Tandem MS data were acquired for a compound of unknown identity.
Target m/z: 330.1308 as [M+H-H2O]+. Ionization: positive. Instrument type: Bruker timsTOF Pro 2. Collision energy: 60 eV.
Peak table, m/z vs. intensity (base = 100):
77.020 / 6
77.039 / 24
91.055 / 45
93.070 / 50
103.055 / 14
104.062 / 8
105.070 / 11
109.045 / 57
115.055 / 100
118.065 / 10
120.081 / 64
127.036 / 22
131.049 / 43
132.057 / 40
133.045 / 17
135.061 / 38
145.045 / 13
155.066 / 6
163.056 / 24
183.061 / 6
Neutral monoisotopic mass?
347.1333
What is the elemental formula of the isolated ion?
C19H18F2NO2+
Exercise: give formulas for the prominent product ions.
120.081 C8H10N+; 115.055 C9H7+; 109.045 C7H6F+
Calculated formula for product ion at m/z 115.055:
C9H7+
Which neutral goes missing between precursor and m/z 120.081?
C11H8F2O2
Diagnostic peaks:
91.055 = benzyl/tropylium, 77.039 = phenyl
Formula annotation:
C19H19F2NO3
Double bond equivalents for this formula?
10
Groups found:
amide; alcohol; benzene ring
Can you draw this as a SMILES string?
O=C(NCc1ccccc1CO)C1Cc2ccccc2OC1C(F)F
